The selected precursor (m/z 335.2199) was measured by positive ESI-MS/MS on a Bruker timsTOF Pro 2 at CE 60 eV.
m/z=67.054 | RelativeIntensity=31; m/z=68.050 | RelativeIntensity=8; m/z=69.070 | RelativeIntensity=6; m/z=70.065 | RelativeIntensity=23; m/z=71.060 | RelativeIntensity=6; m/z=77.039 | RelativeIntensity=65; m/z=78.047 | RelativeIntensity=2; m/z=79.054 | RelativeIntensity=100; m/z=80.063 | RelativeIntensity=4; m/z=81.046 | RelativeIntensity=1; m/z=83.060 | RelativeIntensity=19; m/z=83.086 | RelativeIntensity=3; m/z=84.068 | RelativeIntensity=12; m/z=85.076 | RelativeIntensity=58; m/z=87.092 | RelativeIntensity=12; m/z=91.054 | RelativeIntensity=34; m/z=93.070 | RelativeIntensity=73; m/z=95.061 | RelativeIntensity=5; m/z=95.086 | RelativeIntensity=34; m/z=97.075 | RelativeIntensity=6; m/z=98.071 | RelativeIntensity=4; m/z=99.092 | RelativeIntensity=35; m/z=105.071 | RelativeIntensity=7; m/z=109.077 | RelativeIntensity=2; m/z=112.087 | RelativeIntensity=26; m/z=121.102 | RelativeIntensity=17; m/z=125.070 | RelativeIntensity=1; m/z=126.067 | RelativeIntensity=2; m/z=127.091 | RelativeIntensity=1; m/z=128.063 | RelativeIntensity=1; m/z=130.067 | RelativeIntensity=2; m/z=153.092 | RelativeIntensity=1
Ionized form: [M+H]+. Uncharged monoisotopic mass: 334.2117. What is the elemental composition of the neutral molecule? C16H26N6O2. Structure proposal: O=C(CCC1CCCCC1)N1CCN(C(=O)Cn2cnnn2)CC1. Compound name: 3-cyclohexyl-1-{4-[2-(1H-1,2,3,4-tetrazol-1-yl)acetyl]piperazin-1-yl}propan-1-one.
